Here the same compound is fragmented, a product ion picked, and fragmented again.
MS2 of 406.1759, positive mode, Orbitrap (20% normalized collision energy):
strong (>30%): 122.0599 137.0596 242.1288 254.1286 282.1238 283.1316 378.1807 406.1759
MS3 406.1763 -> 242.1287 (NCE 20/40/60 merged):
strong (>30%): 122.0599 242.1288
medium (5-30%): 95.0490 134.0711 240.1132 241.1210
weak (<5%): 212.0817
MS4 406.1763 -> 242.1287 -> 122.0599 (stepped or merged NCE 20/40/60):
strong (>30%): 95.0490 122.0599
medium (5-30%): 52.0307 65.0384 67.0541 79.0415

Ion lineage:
C23H24N3O4+ -(C9H8O3)-> C14H16N3O+ -(C7H8N2)-> C7H8NO+
What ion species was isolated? [M+H]+. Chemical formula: C23H23N3O4. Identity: N-[3-cyano-1-(4-methoxyphenyl)-4,5-dimethyl-1H-pyrrol-2-yl]-2-(4-methoxyphenoxy)acetamide. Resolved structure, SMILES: N#Cc1c(C)c(C)n(-c2ccc(OC)cc2)c1NC(=O)COc1ccc(OC)cc1.
